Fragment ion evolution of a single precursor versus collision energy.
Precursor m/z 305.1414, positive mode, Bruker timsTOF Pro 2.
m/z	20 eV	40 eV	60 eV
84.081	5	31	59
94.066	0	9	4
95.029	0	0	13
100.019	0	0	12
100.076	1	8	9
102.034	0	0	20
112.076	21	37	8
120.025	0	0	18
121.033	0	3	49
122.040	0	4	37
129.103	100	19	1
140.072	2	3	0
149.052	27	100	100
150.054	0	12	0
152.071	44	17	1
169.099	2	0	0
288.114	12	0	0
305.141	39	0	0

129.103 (C6H13N2O+) is most intense at low collision energy but is overtaken by 149.052 (C8H6FN2+) at high collision energy.
Question: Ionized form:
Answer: [M+H]+
Question: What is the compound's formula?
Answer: C15H17FN4O2
Question: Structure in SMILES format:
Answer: O=C(CNc1ccc(F)c(C#N)c1)N1CCCC(C(N)=O)C1
